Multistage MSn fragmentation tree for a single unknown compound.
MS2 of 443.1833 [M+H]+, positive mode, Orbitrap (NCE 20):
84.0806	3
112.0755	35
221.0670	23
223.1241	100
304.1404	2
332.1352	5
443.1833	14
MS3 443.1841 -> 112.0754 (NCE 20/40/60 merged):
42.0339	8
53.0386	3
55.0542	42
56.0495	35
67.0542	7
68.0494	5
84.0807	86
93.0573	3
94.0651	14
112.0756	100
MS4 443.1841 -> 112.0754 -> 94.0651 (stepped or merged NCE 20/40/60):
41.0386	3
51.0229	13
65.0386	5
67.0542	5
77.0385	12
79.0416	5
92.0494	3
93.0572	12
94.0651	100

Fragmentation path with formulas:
C21H24FN6O4+ -(C15H14FN5O3)-> C6H10NO+ -(H2O)-> C6H8N+
Formula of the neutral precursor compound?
C21H23FN6O4
Which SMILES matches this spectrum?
Cn1c(=O)[nH]c(=O)c2[nH]c(CCC(=O)N3CCC(C(=O)Nc4cccc(F)c4)CC3)nc21
